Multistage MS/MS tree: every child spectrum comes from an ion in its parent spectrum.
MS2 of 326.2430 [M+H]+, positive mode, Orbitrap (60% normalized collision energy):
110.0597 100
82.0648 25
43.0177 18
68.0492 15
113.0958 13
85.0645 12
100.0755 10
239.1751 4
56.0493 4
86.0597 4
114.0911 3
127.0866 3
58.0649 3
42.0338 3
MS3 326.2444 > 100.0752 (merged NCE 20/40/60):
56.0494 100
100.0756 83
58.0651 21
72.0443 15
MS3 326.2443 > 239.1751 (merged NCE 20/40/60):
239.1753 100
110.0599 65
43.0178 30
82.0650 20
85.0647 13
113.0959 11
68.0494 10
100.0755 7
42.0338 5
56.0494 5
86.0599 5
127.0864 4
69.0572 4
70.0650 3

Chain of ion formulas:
C17H32N3O3+ -(C12H22N2O2)-> C5H10NO+
C17H32N3O3+ -(C4H9NO)-> C13H23N2O2+
Formula	C17H31N3O3
Smiles	CC(NC1CC(=O)N(CCN2CCOCC2)C1)C1(C)CCCO1
